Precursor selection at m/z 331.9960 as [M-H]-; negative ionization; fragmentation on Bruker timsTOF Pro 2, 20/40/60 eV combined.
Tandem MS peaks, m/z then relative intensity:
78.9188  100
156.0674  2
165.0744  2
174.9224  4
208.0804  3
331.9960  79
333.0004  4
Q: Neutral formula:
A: C12H16BrNO3S
Q: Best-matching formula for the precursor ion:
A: C12H15BrNO3S-
Q: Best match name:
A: (2S,3S)-2-[(2-bromo-5-methylthiophen-3-yl)formamido]-3-methylpentanoic acid
Q: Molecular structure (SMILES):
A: CCC(C)C(NC(=O)c1cc(C)sc1Br)C(=O)O
